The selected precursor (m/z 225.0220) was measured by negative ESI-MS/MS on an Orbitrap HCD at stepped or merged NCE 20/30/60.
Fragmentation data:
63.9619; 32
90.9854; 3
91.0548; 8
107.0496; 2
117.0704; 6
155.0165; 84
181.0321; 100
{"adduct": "[M-H]-", "formula": "C10H10O4S", "smiles": "S1(=O)(=O)c2ccc(C)cc2CC1C(=O)O"}
